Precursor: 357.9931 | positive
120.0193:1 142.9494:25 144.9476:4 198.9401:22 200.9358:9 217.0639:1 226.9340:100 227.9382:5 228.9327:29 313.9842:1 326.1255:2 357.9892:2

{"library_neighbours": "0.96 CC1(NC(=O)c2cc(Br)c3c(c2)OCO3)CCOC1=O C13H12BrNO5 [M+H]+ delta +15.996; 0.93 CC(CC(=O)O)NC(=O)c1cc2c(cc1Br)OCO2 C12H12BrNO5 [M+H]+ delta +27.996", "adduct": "[M+H]+", "formula": "C13H12BrNO6", "smiles": "O=C(O)C1CN(C(=O)c2cc(Br)c3c(c2)OCO3)CCO1", "instrument": "Bruker timsTOF Pro 2", "collision_energy": "stepped 20/40/60 eV", "ccs": "168.7"}
